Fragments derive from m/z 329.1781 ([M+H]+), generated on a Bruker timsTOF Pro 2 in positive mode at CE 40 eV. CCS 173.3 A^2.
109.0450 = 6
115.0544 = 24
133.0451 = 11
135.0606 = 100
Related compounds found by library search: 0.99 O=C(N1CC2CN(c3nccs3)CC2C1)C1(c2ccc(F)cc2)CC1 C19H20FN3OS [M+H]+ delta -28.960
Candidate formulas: C18H21FN4O (+2.7 ppm), C17H25FO5 (+6.8 ppm), C16H31Cl2FO (-8.5 ppm); 39 CHNOPSFCl formulas within 10 ppm
Based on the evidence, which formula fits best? C18H21FN4O
Proposed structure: O=C(N1CCC(Cn2cncn2)CC1)C1(c2ccccc2F)CC1
